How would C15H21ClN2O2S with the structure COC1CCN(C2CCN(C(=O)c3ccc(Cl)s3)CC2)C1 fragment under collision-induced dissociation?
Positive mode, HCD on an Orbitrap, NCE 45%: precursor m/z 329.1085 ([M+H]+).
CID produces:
70.0649:42[C4H8N+] 102.0911:28[C5H12NO+] 110.0962:74[C7H12N+] 114.0911:60[C6H12NO+] 144.9507:999[C5H2ClOS+] 173.9774:55[C6H5ClNOS+] 228.0243:160[C10H11ClNOS+] 329.1076:26[C15H22ClN2O2S+]
